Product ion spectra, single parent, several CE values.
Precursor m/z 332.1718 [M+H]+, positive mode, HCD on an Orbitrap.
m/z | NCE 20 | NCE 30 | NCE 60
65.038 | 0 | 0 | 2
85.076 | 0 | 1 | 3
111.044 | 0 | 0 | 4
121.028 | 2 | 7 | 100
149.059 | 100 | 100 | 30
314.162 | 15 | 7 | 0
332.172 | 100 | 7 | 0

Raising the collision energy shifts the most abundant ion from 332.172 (C16H22N5O3+) to 121.028 (C7H5O2+).
Question: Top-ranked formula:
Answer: C16H21N5O3
Question: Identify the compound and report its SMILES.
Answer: CCOc1ccc(C(=O)NCc2nc(OC)nc(N(C)C)n2)cc1
